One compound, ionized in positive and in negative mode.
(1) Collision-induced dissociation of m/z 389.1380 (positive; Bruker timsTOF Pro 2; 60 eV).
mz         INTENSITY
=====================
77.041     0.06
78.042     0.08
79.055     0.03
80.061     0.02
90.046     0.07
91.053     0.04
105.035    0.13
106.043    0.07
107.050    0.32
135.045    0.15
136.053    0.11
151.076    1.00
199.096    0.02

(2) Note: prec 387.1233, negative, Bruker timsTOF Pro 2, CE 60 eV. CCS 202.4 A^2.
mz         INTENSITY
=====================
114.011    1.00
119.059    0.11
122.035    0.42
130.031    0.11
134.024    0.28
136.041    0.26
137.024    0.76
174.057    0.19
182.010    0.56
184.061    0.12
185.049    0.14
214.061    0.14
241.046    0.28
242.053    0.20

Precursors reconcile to 388.1307 from 389.1380 as [M+H]+; 388.1306 from 387.1233 as [M-H]-.
Elemental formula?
C19H21ClN4O3
Top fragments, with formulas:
from the [M+H]+ precursor, 151.076 C9H11O2+; 135.045 C8H7O2+; 107.050 C7H7O+; 105.035 C7H5O+; 90.046 C7H6+
Proposed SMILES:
C(=O)(Nc1c(C)cnn1Cc1ccc(OC)c(OC)c1)c1cc(Cl)cn1C
